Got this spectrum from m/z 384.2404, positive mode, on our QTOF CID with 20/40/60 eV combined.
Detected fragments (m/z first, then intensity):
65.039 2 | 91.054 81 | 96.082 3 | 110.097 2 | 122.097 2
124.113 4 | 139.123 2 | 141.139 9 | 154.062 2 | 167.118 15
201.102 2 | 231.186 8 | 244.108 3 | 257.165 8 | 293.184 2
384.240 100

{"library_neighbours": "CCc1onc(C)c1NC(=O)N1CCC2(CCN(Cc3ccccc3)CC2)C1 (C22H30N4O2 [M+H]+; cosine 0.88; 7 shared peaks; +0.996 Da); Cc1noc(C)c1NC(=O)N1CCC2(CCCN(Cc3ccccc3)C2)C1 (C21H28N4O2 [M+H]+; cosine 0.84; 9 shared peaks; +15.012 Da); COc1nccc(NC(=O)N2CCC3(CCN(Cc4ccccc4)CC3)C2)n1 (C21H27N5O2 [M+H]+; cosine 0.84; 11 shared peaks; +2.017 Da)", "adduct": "[M+H]+", "candidate_formulas": "C18H30FN5O3 (-0.4 ppm), C21H29N5O2 (+2.6 ppm), C15H34FN5O3S (-9.2 ppm); 35 CHNOPSFCl formulas within 10 ppm", "formula": "C21H29N5O2", "fragments": "167.118 C9H15N2O+, 141.139 C8H17N2+, 91.054 C7H7+", "smiles": "COc1nn(C)cc1NC(=O)N1CCC2(CCN(Cc3ccccc3)CC2)C1"}
